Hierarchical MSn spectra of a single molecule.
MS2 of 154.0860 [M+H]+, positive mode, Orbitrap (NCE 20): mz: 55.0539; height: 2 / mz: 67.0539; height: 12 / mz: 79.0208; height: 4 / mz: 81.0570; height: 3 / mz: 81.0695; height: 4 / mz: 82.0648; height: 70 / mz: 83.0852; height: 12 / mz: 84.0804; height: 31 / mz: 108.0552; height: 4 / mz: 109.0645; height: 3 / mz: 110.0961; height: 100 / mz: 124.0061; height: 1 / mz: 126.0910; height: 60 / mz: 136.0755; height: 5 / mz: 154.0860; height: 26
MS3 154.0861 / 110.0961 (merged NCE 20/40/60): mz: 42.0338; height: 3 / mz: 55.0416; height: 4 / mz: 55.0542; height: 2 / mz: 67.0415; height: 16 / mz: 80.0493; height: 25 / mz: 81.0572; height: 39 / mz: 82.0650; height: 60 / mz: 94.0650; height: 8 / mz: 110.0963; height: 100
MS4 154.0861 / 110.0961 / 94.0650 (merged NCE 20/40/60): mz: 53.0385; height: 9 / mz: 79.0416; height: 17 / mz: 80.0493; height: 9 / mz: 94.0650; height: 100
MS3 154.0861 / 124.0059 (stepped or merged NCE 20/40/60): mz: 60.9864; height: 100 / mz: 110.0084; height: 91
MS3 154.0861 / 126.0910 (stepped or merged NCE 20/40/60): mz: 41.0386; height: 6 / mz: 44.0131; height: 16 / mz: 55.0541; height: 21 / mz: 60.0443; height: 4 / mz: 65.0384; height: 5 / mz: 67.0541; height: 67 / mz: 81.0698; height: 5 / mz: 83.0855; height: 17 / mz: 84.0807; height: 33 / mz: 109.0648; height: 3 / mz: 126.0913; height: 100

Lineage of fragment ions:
C8H12NO2+, minus CO2 gives C7H12N+, minus CH4 gives C6H8N+
C8H12NO2+, minus CO gives C7H12NO+
Formula	C8H11NO2
Smiles	Cn1ccc(C(=O)O)c1CC
